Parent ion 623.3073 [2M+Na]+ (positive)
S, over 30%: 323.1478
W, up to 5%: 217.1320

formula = C16H20N4O2
smiles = N1(c2cc(C)ccc2C)CCN(C(=O)c2noc(C)n2)CC1
instrument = Bruker timsTOF Pro 2
collision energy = 40 eV
ccs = 274.7
